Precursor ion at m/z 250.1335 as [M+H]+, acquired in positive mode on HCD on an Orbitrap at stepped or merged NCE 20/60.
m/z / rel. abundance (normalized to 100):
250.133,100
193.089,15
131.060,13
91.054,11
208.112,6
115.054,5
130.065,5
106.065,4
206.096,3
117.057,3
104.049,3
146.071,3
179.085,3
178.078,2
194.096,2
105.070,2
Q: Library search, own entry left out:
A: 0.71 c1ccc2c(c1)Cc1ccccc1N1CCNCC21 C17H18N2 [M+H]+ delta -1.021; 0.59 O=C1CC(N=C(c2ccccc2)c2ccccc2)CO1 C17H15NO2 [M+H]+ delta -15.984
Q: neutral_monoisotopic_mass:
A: 249.1266
Q: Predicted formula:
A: C16H15N3
Q: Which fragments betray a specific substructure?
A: 91.054 = benzyl/tropylium
Q: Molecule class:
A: Benzazepines / Dibenzazepines
Q: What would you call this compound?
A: epinastine
Q: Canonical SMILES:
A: C1N=C(N)N2c3ccccc3Cc3ccccc3C12
